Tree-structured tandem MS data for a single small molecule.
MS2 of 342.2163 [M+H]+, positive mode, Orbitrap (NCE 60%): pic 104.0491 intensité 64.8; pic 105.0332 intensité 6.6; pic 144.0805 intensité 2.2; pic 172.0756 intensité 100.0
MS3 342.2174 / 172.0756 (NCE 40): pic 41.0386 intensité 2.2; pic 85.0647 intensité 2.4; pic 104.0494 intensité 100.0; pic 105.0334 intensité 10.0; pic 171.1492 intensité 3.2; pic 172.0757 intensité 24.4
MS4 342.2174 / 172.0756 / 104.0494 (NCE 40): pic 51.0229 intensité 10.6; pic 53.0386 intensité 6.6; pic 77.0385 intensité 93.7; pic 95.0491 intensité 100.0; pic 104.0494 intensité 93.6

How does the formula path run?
C20H28N3O2+, minus C9H18N2O gives C11H10NO+
{"formula": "C20H27N3O2", "smiles": "Cc1nc(-c2ccccc2)oc1CN1CCN(CC2CCCO2)CC1"}
